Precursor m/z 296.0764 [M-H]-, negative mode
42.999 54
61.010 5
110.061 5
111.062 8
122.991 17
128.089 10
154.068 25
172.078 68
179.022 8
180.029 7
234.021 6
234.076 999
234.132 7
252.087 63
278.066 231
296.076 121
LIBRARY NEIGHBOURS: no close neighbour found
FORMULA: C12H16BNO5S
NEUTRAL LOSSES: H2O (water) to 278.066; CO2 (carbon dioxide) to 252.087
RDBE: 6
SMILES: O=C(O)CC1CCC(NC(=O)Cc2cccs2)B(O)O1
NAME: Vaborbactam
INSTRUMENT: Orbitrap ID-X
COLLISION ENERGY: NCE 30%
